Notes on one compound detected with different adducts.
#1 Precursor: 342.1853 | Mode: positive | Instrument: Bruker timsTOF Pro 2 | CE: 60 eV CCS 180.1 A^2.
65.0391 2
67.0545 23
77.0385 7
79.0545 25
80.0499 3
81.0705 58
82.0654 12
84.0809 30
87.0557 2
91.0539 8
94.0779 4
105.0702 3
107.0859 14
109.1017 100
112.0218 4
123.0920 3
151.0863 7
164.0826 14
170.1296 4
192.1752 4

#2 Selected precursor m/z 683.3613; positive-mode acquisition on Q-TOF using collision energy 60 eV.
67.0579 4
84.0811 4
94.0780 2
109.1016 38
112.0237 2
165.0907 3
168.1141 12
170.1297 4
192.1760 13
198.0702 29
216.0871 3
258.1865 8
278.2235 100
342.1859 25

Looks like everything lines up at 341.1780 from 342.1853 as [M+H]+; 341.1770 from 683.3613 as [2M+H]+ neutral.
formula	C16H27N3O3S
fragments	from the [M+H]+ precursor, 109.1017 C8H13+; 84.0809 C5H10N+; 81.0705 C6H9+; 79.0545 C6H7+; 67.0545 C5H7+
name	1-[1-({bicyclo[2.2.1]heptan-1-yl}methanesulfonyl)piperidin-3-yl]imidazolidin-2-one
smiles	O=C1NCCN1C1CCCN(S(=O)(=O)CC23CCC(CC2)C3)C1
